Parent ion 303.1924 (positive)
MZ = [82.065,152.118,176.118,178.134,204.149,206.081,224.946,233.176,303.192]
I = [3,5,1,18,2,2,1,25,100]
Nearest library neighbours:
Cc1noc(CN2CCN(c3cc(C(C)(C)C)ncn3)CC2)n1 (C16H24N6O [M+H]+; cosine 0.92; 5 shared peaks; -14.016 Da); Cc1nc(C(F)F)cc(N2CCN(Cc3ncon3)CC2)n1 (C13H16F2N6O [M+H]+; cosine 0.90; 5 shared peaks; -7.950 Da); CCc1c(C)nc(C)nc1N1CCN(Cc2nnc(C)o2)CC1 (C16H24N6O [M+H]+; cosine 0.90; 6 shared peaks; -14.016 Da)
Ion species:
[M+H]+
Candidate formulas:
C15H22N6O (-1.3 ppm), C20H24F2 (+1.7 ppm), C17H25F3O (-2.1 ppm), C7H24ClFN10 (-2.2 ppm), C14H26N2O5 (+3.1 ppm); 7 CHNOPSFCl formulas within 5 ppm
Formula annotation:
C15H22N6O
What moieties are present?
tertiary amine, piperazine
Structure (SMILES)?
CC(C)(C)c1ccc(N2CCN(Cc3ncon3)CC2)nn1
Instrument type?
Orbitrap ID-X
Collision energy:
NCE 20
